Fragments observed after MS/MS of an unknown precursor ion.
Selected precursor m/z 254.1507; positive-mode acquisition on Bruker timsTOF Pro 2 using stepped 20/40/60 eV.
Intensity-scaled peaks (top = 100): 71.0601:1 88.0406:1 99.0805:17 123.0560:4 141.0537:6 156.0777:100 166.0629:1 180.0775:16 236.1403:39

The [M+H]+ assignment implies a neutral mass of 254.1507 - 1.0073 = 253.1434 Da.
How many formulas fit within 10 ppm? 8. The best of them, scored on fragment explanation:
C9H20FN3O4 -1.4 ppm, 97%
C12H19N3O3 +3.1 ppm, 100%
C7H20ClN7O +6.5 ppm, 97%
Top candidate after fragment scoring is C12H19N3O3 at +3.1 ppm with RDBE 5.
Subformula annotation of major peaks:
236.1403 C12H18N3O2+, loss of water (H2O)
180.0775 C8H10N3O2+, loss of C4H10O
156.0777 C6H10N3O2+, loss of C6H10O
123.0560 C6H7N2O+, loss of C6H13NO2
99.0805 C6H11O+, loss of C6H9N3O2
Q: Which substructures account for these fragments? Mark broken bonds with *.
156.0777 *Nc1cn(C)c(=O)n(C)c1=O
99.0805 *C(=O)CC(C)(C)C
Candidate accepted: Cn1cc(NC(=O)CC(C)(C)C)c(=O)n(C)c1=O, C12H19N3O3.
